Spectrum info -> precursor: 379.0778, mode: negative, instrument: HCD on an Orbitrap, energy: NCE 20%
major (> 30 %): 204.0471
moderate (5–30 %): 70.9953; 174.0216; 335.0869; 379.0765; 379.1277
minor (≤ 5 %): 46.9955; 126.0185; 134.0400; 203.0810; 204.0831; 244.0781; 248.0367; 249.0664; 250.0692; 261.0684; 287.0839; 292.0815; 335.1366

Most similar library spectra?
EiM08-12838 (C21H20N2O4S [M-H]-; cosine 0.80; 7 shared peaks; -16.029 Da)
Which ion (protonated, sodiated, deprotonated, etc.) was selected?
[M-H]-
Formulas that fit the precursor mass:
C11H23Cl2FN4O3S (-0.3 ppm), C9H19ClF2N6O4S (+1.5 ppm), C13H24F3O3PS2 (-1.5 ppm), C21H12N6S (+1.7 ppm), C17H20N2O4S2 (-3.6 ppm); 84 CHNOPSFCl formulas within 5 ppm
Which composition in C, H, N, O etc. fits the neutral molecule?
C17H20N2O4S2
Top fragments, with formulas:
335.0869 C16H19N2O2S2-, 174.0216 C6H8NO3S-, 70.9953 C3H3S-
Compound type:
Organic acids and derivatives > Carboxylic acids and derivatives > Amino acids, peptides, and analogues
Propose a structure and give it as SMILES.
COc1cccc(-c2nc(C)c(C(=O)NC(CCSC)C(=O)O)s2)c1
